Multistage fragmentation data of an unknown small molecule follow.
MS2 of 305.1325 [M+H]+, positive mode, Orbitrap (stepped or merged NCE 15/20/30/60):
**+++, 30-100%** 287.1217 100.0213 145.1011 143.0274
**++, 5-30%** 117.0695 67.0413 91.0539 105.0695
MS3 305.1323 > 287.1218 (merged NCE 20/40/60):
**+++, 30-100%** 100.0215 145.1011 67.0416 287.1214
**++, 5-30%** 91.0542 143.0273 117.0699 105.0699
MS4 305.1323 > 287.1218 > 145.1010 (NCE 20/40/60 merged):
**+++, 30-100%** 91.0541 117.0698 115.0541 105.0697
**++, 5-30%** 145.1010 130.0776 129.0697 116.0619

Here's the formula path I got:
C16H21N2O2S+ -(H2O)-> C16H19N2OS+ -(C5H6N2OS)-> C11H13+
Question: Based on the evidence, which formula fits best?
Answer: C16H20N2O2S
Question: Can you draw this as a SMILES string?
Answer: CC(O)(CCc1ccccc1)CNC(=O)Nc1cccs1
